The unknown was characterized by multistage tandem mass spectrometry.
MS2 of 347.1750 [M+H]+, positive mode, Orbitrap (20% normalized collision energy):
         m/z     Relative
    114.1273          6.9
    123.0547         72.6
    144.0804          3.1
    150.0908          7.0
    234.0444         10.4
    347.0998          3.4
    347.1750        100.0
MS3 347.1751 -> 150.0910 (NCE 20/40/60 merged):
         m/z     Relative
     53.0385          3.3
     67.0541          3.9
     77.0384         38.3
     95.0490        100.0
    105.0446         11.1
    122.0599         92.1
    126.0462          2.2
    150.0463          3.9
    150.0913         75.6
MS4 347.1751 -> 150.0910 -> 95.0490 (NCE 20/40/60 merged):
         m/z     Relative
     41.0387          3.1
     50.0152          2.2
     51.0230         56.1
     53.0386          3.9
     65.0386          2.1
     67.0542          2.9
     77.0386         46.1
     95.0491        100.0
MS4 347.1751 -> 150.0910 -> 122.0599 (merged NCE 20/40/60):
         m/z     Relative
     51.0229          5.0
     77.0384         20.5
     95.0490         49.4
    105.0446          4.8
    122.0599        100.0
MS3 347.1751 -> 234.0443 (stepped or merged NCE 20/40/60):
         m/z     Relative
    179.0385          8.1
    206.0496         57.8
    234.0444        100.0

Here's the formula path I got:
C22H23N2O2+ -(C13H11NO)-> C9H12NO+ -(C3H5N)-> C6H7O+
C22H23N2O2+ -(C13H11NO)-> C9H12NO+ -(C2H4)-> C7H8NO+
Anyone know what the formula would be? C22H22N2O2. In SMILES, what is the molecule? c1cccc(CC(NC(=O)c2ccncc2)c2ccc(OCC)cc2)c1.
